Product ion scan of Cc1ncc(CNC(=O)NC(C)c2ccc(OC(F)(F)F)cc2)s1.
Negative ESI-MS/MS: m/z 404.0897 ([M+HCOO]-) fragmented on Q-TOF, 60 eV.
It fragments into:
84.9911 999 CF3O-
86.0072 323 C3H4NS-
93.0463 246
98.0071 410 C4H4NS-
108.0198 27
108.0574 29
111.9858 538
127.0346 307
161.0218 55 C7H4F3O-
161.0243 75
162.0210 34
Collision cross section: 192.7
